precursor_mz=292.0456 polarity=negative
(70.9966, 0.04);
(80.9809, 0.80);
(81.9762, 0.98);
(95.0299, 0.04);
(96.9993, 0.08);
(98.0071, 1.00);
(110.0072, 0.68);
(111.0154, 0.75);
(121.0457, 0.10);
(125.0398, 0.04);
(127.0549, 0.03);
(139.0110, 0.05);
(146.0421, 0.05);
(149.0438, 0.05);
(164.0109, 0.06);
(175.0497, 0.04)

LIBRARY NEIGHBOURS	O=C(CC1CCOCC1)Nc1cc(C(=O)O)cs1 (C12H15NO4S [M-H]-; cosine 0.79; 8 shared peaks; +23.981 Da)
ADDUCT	[M-H]-
NEUTRAL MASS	293.0522
FORMULA	C14H12FNO3S
FRAGMENTS	121.0457 C8H6F-, 110.0072 C5H4NS-, 98.0071 C4H4NS-, 96.9993 C4H3NS-, 80.9809 C4HS-
SMILES	O=C(CCc1ccc(F)cc1)Nc1cc(C(=O)O)cs1
INSTRUMENT	Bruker timsTOF Pro 2
COLLISION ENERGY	60 eV
CCS	167.3
